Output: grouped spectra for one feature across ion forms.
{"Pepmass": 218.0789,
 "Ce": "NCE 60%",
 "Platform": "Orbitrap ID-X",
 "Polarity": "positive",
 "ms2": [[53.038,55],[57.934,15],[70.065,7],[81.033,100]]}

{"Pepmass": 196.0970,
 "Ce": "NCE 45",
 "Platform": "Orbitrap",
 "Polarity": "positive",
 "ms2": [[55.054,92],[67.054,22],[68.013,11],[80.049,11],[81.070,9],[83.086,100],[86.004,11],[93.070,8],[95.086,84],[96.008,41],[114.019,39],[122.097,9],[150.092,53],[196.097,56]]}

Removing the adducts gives 195.0897 from 218.0789 as [M+Na]+, 195.0897 from 196.0970 as [M+H]+.
FORMULA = C10H13NO3
FRAGMENTS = from the [M+H]+ precursor, 150.092 C9H12NO+; 114.019 C4H4NO3+; 96.008 C4H2NO2+; 83.086 C6H11+; 55.054 C4H7+
SMILES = O=C(O)c1coc(C2CCCCC2)n1
